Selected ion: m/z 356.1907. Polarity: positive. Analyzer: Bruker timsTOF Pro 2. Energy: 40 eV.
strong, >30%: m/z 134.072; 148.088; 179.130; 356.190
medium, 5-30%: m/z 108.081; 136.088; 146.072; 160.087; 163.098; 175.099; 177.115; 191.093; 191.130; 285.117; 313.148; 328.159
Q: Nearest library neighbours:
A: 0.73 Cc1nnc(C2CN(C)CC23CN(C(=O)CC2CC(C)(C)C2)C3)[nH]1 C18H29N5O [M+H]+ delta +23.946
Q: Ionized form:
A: [M+H]+
Q: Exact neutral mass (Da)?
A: 355.1820
Q: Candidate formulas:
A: C17H32Cl2FNO (-3.0 ppm), C16H23F2N5O2 (+4.1 ppm), C11H23F6N5O (+7.7 ppm); 40 CHNOPSFCl formulas within 10 ppm
Q: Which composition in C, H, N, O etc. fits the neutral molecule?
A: C16H23F2N5O2
Q: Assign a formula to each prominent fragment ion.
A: 328.159 C14H20F2N5O2+, 313.148 C14H19F2N4O2+, 285.117 C12H15F2N4O2+, 163.098 C8H11N4+, 160.087 C9H10N3+
Q: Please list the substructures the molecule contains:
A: amide, alcohol, tertiary amine, pyrrolidine
Q: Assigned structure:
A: C1CCC1(O)C(F)(F)C(=O)N1CC2(CN(C)CC2c2nnc(C)[nH]2)C1
